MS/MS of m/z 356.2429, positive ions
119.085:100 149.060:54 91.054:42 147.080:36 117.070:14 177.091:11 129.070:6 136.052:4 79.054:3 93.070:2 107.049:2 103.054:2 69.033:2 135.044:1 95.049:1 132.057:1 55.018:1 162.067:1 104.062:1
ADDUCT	[M+NH4]+
CANDIDATE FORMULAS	C13H23FN10 (-0.1 ppm), C19H30O5 (-0.7 ppm), C15H26F4N4 (-0.8 ppm); 13 CHNOPSFCl formulas within 5 ppm
FORMULA	C19H30O5
FRAGMENTS	177.091 C11H13O2+; 149.060 C9H9O2+; 147.080 C10H11O+; 136.052 C8H8O2+; 129.070 C10H9+; 119.085 C9H11+; 117.070 C9H9+; 91.054 C7H7+
DIAGNOSTIC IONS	91.054 = benzyl/tropylium
CLASS	Benzodioxoles
SMILES	CCCCOCCOCCOCc1cc2c(cc1CCC)OCO2
NAME	Piperonyl butoxide
INSTRUMENT	Orbitrap ID-X
COLLISION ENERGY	NCE 60
